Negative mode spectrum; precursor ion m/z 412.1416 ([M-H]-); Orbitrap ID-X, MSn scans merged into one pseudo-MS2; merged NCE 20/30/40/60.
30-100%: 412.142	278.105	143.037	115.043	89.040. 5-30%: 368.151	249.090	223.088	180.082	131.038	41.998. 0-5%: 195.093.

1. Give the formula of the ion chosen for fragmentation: C23H18N5O3-
2. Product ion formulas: 368.151 C22H18N5O-, 278.105 C15H12N5O-, 195.093 C13H11N2-, 131.038 C8H5NO-, 115.043 C8H5N-, 89.040 C7H5-, 41.998 CNO-
3. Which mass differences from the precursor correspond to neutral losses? CO2 (carbon dioxide) to 368.151
4. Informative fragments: 41.998 = cyanate
5. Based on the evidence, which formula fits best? C23H19N5O3
6. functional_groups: carboxylic acid; amide; benzene ring; pyridine
7. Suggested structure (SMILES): O=C(O)c1ccc(Cn2cc(-c3ccc(C(=O)NCc4cccnc4)cc3)nn2)cc1
